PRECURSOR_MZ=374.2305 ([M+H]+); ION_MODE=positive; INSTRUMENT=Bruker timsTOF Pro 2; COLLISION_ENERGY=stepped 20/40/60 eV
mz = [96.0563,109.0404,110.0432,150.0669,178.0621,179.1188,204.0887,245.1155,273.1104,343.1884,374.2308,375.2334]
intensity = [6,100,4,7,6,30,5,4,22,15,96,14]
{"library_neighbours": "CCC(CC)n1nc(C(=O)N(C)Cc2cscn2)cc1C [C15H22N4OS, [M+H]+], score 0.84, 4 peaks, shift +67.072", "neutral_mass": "373.2226", "candidate_formulas": "C18H27N7O2 (+1.6 ppm), C26H28FN (+7.1 ppm), C12H32ClN7O4 (+7.5 ppm), C16H26F3N7 (+8.2 ppm); 38 CHNOPSFCl formulas within 10 ppm", "formula": "C18H27N7O2", "smiles": "CCC(CC)n1nc(C(=O)N2Cc3nnc(C)n3CC2C(=O)NC)cc1C"}
